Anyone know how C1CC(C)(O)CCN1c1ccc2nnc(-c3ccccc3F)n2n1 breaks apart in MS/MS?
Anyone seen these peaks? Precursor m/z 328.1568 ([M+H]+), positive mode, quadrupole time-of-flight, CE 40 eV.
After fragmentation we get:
High (>30%): 215.0734 [C11H8FN4+] / 242.0844 [C12H9FN5+] / 328.1574 [C17H19FN5O+]
Mid (5-30%): 84.0815 [C5H10N+] / 96.0446 [C5H6NO+] / 122.0411 / 150.0794 / 152.1079 / 203.0624 / 268.0998 [C14H11FN5+] / 310.1471 [C17H17FN5+]
Low (<5%): 93.0449 / 95.0607 / 98.0967 [C6H12N+] / 134.0971 / 175.0675 / 207.1241 / 214.0770 / 240.0686 [C12H7FN5+]
